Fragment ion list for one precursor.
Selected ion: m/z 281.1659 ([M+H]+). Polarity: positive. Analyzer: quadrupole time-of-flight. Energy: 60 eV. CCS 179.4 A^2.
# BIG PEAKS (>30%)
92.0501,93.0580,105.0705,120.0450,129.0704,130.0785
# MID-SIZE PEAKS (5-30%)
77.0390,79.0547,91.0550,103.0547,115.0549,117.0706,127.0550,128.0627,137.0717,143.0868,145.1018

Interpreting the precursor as [M+H]+ gives M = 281.1659 - 1.0073, i.e. 280.1586 Da.
Neutral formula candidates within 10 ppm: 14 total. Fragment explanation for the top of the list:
C15H21FN2O2 -0.3 ppm, 97%
C18H20N2O +3.8 ppm, 98%
C15H24N2OS -8.2 ppm, 97%
C11H17FN8 +9.3 ppm, 87%
C18H20N2O (+3.8 ppm, RDBE 10) gives the best fit to the product ions.
Fragment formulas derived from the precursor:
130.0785 C10H10+, loss of C8H11N2O
129.0704 C10H9+, loss of C8H12N2O
120.0450 C7H6NO+, loss of C11H15N
115.0549 C9H7+, loss of C9H14N2O
105.0705 C8H9+, loss of C10H12N2O
93.0580 C6H7N+, loss of C12H14NO
92.0501 C6H6N+, loss of C12H15NO
Note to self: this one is Cc1ccc2c(c1)C(NC(=O)Cc1cccnc1)C(C)C2, C18H20N2O.
